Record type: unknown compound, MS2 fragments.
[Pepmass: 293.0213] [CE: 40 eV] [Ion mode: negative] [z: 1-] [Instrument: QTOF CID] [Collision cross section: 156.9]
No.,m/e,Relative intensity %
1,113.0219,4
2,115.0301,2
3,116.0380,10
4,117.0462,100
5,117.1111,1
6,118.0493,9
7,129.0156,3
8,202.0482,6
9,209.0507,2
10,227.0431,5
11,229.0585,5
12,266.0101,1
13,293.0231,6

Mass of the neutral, [M-H]- basis: 293.0213 + 1.0073 = 294.0286 Da
72 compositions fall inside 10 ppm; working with C13H8F2N2O2S (+3.8 ppm; RDBE 10).
Fragments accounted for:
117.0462 C7H5N2-, loss of C6H2F2O2S
116.0380 C7H4N2-, loss of C6H3F2O2S
113.0219 C6H3F2-, loss of C7H4N2O2S
Structure: N(c1ccccc1C#N)S(=O)(=O)c1ccc(F)c(F)c1 (C13H8F2N2O2S).
